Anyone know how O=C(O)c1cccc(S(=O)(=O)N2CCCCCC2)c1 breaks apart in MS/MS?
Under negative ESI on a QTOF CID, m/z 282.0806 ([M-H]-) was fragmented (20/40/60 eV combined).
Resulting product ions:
30-100%:
162.0598 [C6H12NO2S-] / 238.0911 [C12H16NO2S-] / 282.0821 [C13H16NO4S-]
5-30%:
63.9627 [O2S-] / 64.9706 [HO2S-]
Ion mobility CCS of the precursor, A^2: 168.0
